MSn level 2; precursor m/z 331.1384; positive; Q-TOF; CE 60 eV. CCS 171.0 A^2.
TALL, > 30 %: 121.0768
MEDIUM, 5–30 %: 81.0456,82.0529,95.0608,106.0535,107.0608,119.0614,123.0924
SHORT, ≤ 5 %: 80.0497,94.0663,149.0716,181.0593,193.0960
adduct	[M+H]+
formula	C14H17F3N4O2
smiles	O=C1CN(C(=O)C2CCCc3nccn32)CCN1CC(F)(F)F
name	4-{5H,6H,7H,8H-imidazo[1,2-a]pyridine-5-carbonyl}-1-(2,2,2-trifluoroethyl)piperazin-2-one
